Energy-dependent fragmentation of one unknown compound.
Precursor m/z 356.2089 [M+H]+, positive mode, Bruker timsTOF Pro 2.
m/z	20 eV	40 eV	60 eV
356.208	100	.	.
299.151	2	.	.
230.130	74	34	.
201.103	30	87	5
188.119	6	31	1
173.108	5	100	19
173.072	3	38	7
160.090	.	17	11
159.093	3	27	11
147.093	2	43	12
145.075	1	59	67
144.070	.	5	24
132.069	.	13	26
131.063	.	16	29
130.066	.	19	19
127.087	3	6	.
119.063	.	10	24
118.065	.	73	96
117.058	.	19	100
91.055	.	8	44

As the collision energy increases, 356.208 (C19H26N5O2+) gives way to 117.058 (C8H7N+) as the dominant ion.
1. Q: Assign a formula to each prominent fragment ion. 230.130 C13H16N3O+; 201.103 C12H13N2O+; 188.119 C11H14N3+; 173.108 C11H13N2+; 173.072 C10H9N2O+; 160.090 C9H10N3+; 159.093 C10H11N2+; 147.093 C9H11N2+
2. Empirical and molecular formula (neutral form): C19H25N5O2
3. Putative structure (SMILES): CC(C)(C)c1noc(CNC2CC(=O)N(C3CC3)C2c2cccnc2)n1
